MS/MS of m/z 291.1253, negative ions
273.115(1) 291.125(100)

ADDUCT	[M-H]-
NEUTRAL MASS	292.1324
CANDIDATE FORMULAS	C17H16N4O (+0.6 ppm), C9H17F5N4O (+1.1 ppm), C13H21FO6 (+1.2 ppm), C11H21ClF4N2 (-1.2 ppm), C9H20N6O3S (+2.8 ppm); 10 CHNOPSFCl formulas within 5 ppm
FORMULA	C17H16N4O
GROUPS	amide, benzene ring
SMILES	Cc1cc(C)cc(C(=O)Nc2ccccc2-c2ncn[nH]2)c1
INSTRUMENT	Orbitrap ID-X
COLLISION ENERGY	NCE 20
